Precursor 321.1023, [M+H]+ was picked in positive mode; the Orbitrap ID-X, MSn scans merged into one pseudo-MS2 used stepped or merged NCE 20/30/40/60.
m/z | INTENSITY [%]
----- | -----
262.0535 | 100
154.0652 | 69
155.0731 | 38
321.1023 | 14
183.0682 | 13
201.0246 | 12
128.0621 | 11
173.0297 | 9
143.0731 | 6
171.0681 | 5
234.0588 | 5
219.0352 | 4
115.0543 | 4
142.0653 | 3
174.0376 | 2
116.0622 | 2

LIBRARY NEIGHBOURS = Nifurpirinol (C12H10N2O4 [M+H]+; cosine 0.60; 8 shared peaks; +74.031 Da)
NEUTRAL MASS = 320.0943
CANDIDATE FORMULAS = C10H19ClF2N2O5 (-0.1 ppm), C14H16N4O3S (+2.2 ppm), C11H20ClF3N2OS (+4.1 ppm), C17H12F4N2 (+4.3 ppm), C9H17ClN8OS (+4.9 ppm); 39 CHNOPSFCl formulas within 5 ppm
FORMULA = C14H16N4O3S
PRECURSOR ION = C14H17N4O3S+
FRAGMENTS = 262.0535 C13H12NO3S+, 201.0246 C11H7NOS+, 183.0682 C12H9NO+, 173.0297 C10H7NS+, 154.0652 C11H8N+
CLASS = Pyrroles / Substituted pyrroles
SMILES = Cc1cc(-n2cccc2)c(S(C)(=O)=O)cc1C(=O)N=C(N)N
NAME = Eniporide
